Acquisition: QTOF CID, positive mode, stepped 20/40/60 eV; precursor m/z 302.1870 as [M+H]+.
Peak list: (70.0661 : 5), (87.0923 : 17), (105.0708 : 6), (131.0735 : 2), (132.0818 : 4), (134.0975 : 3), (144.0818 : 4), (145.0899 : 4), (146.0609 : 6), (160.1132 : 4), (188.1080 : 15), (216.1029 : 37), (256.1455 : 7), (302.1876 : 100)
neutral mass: 301.1790
candidate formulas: C12H26F3N3S (-0.8 ppm), C8H25FN7O2P (+1.9 ppm), C17H23N3O2 (+2.3 ppm), C12H23F4N3O (+6.6 ppm), C12H21F2N7 (-9.7 ppm); 15 CHNOPSFCl formulas within 10 ppm
formula: C17H23N3O2
fragments: 256.1455 C15H18N3O+, 216.1029 C13H14NO2+, 188.1080 C12H14NO+, 146.0609 C9H8NO+, 145.0899 C10H11N+, 105.0708 C8H9+, 87.0923 C4H11N2+, 70.0661 C4H8N+
smiles: Cc1ccc(N2CCC(C(=O)N3CCC(N)C3)C2=O)cc1C
